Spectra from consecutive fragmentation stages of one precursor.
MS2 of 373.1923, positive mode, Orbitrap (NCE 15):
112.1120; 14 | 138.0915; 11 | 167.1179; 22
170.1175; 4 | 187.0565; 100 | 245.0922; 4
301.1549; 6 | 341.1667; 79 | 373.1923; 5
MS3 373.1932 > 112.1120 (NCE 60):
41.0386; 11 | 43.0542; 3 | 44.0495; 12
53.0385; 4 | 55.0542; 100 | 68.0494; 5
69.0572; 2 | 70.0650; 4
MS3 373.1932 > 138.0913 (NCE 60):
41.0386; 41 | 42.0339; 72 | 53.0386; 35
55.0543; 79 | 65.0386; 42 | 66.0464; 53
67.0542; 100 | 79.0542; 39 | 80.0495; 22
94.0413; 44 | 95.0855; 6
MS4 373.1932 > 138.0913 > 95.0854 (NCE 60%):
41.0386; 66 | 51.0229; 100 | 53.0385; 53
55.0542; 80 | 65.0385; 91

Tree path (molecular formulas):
C18H27F2N2O4+ -(C11H13F2NO4)-> C7H14N+
C18H27F2N2O4+ -(C10H15F2NO3)-> C8H12NO+ -(CHNO)-> C7H11+
What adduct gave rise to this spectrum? [M+H]+. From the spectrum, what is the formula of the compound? C18H26F2N2O4. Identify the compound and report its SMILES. COc1ccc(CNC(=O)N2CCCC(C)(OC)CC2)cc1OC(F)F.
